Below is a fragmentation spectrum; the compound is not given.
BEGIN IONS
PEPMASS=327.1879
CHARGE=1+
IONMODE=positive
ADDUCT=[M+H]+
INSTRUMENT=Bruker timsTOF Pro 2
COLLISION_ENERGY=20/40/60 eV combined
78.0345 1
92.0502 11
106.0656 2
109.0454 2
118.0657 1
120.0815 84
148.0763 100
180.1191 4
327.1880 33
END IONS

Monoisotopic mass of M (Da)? 326.1794
Can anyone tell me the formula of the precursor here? C20H24FN2O+
Q: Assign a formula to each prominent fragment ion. 180.1191 C11H15FN+, 148.0763 C9H10NO+
Label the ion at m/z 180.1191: C11H15FN+
What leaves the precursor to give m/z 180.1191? C9H9NO
List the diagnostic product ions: 109.0454 = fluorobenzyl
Proposed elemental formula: C20H23FN2O
Number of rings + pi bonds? 10
Which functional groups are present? amide, benzene ring, pyridine, pyrrolidine, aryl fluoride
Structure, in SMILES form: O=C(CCCc1ccccn1)N1CCCC1Cc1cccc(F)c1
Assigned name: 1-{2-[(3-fluorophenyl)methyl]pyrrolidin-1-yl}-4-(pyridin-2-yl)butan-1-one
